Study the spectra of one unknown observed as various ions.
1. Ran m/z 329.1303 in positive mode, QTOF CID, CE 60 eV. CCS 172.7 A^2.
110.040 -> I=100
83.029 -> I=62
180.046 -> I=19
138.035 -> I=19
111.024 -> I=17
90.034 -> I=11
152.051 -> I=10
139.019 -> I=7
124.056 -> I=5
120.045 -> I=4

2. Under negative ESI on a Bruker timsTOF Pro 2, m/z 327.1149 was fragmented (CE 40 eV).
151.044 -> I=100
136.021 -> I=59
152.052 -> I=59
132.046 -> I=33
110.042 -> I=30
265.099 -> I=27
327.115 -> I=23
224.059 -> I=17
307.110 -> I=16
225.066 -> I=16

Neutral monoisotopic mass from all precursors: 328.1230 from 329.1303 as [M+H]+; 328.1222 from 327.1149 as [M-H]-.
1. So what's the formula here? C18H17FN2O3
2. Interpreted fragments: from the [M+H]+ precursor, 180.046 C9H7FNO2+; 152.051 C8H7FNO+; 138.035 C7H5FNO+; 110.040 C6H5FN+; 90.034 C6H4N+
3. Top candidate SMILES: CC(=O)Nc1ccc(F)c(C(=O)N2c3ccccc3OCC2C)c1
4. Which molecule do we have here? N-[4-fluoro-3-(3-methyl-3,4-dihydro-2H-1,4-benzoxazine-4-carbonyl)phenyl]acetamide
